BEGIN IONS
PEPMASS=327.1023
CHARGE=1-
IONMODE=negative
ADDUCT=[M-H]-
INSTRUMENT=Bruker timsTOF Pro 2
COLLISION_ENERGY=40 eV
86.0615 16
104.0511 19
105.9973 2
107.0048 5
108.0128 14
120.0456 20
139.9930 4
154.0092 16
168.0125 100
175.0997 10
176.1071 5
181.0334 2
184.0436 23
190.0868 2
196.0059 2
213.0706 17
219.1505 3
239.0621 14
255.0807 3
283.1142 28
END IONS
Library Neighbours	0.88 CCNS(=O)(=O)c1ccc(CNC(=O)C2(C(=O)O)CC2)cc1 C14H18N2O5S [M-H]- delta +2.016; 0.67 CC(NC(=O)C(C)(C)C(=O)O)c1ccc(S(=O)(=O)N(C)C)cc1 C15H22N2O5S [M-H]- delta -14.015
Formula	C14H20N2O5S
Fragments	283.1142 C13H19N2O3S-; 184.0436 C8H10NO2S-; 168.0125 C7H6NO2S-
Smiles	C(=O)(NCc1ccc(S(=O)(=O)NCC)cc1)C(C)(C)C(=O)O
